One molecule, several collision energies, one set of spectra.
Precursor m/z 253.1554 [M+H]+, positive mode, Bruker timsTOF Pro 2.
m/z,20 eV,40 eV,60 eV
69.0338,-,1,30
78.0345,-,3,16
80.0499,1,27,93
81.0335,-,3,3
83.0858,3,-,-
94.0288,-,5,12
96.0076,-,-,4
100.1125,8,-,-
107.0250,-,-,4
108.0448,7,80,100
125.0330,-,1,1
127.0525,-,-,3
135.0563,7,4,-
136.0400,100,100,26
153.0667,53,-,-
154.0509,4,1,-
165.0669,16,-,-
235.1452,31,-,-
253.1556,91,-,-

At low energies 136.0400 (C7H6NO2+) dominates the spectrum; 108.0448 (C6H6NO+) does so at high energies.
Annotate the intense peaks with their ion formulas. 235.1452 C13H19N2O2+, 165.0669 C8H9N2O2+, 153.0667 C7H9N2O2+, 136.0400 C7H6NO2+, 108.0448 C6H6NO+, 94.0288 C5H4NO+, 80.0499 C5H6N+, 78.0345 C5H4N+
Molecular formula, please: C13H20N2O3
Top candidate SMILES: C1(c2ocnc2C(=O)NC(CO)C(C)(C)C)CC1
Name: 5-cyclopropyl-N-[(2S)-1-hydroxy-3,3-dimethylbutan-2-yl]-1,3-oxazole-4-carboxamide
